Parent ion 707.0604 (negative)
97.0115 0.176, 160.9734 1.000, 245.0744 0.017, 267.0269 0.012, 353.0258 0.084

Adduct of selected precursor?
[2M-H]-
Formula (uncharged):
C14H14N2O5S2
Fragment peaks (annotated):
160.9734 C5H5O2S2-; 97.0115 C5H5S-
Key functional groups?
carboxylic acid, amide, aniline nitrogen, sulfonamide, benzene ring, thiophene
Any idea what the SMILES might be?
CC(=O)Nc1ccc(NS(=O)(=O)c2cc(C)c(C(=O)O)s2)cc1
Instrument:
Bruker timsTOF Pro 2
Energy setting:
60 eV
Collision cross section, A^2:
243.3
